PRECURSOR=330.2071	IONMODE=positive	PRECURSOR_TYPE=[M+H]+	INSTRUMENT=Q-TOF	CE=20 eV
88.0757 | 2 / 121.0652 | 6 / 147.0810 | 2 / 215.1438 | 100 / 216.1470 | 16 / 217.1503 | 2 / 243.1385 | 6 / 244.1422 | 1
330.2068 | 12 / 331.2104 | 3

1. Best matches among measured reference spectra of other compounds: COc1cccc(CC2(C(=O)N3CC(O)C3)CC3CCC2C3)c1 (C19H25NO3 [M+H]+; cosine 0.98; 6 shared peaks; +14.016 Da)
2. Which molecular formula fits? C20H27NO3
3. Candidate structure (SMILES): COc1cccc(CC2(C(=O)N3CCOCC3)CC3CCC2C3)c1
